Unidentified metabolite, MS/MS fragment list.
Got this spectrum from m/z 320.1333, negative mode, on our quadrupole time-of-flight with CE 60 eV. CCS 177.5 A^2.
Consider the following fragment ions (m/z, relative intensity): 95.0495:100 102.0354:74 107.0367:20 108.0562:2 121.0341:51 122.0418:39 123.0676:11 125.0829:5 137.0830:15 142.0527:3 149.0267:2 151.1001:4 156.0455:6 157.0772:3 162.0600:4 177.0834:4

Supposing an [M-H]- ion, M works out to 320.1333 + 1.0073 = 321.1406 Da.
Accurate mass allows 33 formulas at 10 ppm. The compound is C15H17F2N5O (+1.4 ppm, 9 rings plus double bonds).
Assign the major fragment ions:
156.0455 C10H6NO-, loss of C5H10F2N4
137.0830 C6H9N4-, loss of C9H7F2NO
123.0676 C5H7N4-, loss of C10H9F2NO
107.0367 C4H3N4-, loss of C11H13F2NO
102.0354 C7H4N-, loss of C8H12F2N4O
Pretty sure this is N-[4-(difluoromethyl)phenyl]-3,7-dimethyl-5H,6H,7H,8H-[1,2,4]triazolo[4,3-a]pyrazine-6-carboxamide, C15H17F2N5O, SMILES Cc1nnc2n1CC(C(=O)Nc1ccc(C(F)F)cc1)N(C)C2.
